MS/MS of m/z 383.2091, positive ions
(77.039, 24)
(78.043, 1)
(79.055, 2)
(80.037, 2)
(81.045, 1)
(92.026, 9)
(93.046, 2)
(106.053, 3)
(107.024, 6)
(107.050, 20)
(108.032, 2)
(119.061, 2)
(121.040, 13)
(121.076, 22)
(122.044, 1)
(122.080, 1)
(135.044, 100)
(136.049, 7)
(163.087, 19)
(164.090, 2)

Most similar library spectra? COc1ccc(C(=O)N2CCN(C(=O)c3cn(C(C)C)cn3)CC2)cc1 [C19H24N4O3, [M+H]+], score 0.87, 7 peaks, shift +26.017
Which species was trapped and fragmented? [M+H]+
So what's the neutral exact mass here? 382.2005
Possible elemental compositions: C12H28FN8O3P (+3.2 ppm), C20H34Cl2F2 (+3.3 ppm), C21H26N4O3 (+3.5 ppm), C17H32ClFN2O4 (-4.3 ppm), C17H30F3N2O2P (+5.6 ppm); 59 CHNOPSFCl formulas within 10 ppm
Molecular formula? C21H26N4O3
What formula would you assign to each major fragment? 163.087 C9H11N2O+, 135.044 C8H7O2+, 121.076 C7H9N2+, 121.040 C6H5N2O+, 107.050 C7H7O+, 107.024 C5H3N2O+, 92.026 C4H2N3+, 77.039 C6H5+
Connectivity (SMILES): COc1ccc(C(=O)N2CCN(C(=O)c3cnc4n3C(C)CCC4)CC2)cc1
Best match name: 1-(4-methoxybenzoyl)-4-{5-methyl-5H,6H,7H,8H-imidazo[1,2-a]pyridine-3-carbonyl}piperazine
Which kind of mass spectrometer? Bruker timsTOF Pro 2
CE: 60 eV
CCS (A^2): 196.7
